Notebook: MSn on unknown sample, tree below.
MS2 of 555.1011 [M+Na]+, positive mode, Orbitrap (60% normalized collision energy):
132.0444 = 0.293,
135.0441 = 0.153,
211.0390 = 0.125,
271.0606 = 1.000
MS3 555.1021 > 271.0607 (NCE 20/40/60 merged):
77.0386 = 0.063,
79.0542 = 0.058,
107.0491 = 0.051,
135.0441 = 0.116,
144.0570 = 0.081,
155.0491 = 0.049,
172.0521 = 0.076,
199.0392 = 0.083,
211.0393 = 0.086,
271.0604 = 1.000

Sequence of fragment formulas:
C27H20N2NaO10+ -(C12H9N2NaO5)-> C15H11O5+
Question: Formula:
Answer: C27H20N2O10
Question: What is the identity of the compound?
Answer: Dethiosecoemestrin
Question: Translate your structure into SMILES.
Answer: COc1ccc(C(=O)OC2C=COC=C3C=C4C(=O)N(C)C(=O)C(=O)N4C32)cc1Oc1cc(C=O)ccc1O
Question: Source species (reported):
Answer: Aspergillus striatus, Aspergillus foveolatus
